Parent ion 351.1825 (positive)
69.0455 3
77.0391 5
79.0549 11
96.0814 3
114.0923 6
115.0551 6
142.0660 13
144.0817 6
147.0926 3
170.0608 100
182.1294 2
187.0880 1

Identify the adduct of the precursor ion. [M+H]+
Monoisotopic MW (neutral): 350.1743
Formula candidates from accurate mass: C20H22N4O2 (+2.7 ppm), C17H26ClF3N2 (+4.5 ppm), C15H20F2N8 (-7.6 ppm); 44 CHNOPSFCl formulas within 10 ppm
Proposed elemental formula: C20H22N4O2
For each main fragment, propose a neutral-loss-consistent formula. 170.0608 C11H8NO+, 144.0817 C10H10N+, 142.0660 C10H8N+, 114.0923 C6H12NO+, 79.0549 C6H7+, 77.0391 C6H5+, 69.0455 C3H5N2+
Peaks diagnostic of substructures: 77.0391 = phenyl
What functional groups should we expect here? amide, alcohol, benzene ring, pyrazole
Candidate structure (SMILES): O=C(NC1CC(Cn2cccn2)CC1O)c1c[nH]cc1-c1ccccc1
Proposed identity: rac-N-[(1R,2R)-2-hydroxy-4-[(1H-pyrazol-1-yl)methyl]cyclopentyl]-4-phenyl-1H-pyrrole-3-carboxamide
MS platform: Bruker timsTOF Pro 2
Which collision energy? 40 eV
CCS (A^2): 181.9
